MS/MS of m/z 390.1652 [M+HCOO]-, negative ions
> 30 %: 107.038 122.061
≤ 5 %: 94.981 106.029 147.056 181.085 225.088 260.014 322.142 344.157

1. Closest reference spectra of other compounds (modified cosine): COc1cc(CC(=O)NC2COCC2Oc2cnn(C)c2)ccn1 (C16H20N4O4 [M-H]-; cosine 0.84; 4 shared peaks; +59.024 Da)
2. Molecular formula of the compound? C16H22F3N3O2
3. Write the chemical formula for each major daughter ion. 344.157 C16H21F3N3O2-; 122.061 C7H8NO-; 107.038 C6H5NO-
4. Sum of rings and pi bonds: 6
5. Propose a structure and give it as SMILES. n1cc(OC)ccc1CC(=O)NCC1CCCN(CC(F)(F)F)C1
6. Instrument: Bruker timsTOF Pro 2
7. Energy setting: 40 eV
8. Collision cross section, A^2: 189.2
